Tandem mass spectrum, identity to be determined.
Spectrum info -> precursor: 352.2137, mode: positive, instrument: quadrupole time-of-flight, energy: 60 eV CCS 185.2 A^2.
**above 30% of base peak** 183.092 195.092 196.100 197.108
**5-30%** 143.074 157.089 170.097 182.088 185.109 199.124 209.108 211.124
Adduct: [M+H]+
Neutral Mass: 351.2059
Precursor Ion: C20H26N5O+
Fragments: 211.124 C14H15N2+, 199.124 C13H15N2+, 197.108 C13H13N2+, 196.100 C13H12N2+, 195.092 C13H11N2+, 185.109 C12H13N2+, 183.092 C12H11N2+, 170.097 C12H12N+
Formula: C20H25N5O
Groups: methoxy; aniline nitrogen; benzene ring; pyridine; pyrrolidine
Smiles: Cc1nc2ccccc2c(N2CC(OC)C(c3cn(C)nn3)C2)c1CC
